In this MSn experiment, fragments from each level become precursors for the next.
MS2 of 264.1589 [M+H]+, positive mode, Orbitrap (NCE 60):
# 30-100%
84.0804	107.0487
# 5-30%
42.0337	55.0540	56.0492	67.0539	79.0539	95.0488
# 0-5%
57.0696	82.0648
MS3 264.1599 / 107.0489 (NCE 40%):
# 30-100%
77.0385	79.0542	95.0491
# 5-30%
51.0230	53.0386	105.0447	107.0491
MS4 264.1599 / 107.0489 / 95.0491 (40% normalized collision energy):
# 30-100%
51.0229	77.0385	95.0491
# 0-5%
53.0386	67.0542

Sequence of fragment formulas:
C15H22NO3+, minus C8H15NO2 gives C7H7O+, minus C gives C6H7O+
{"formula": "C15H21NO3", "smiles": "N1(CC(=O)OCC)Cc2ccccc2OC(C)(C)C1"}
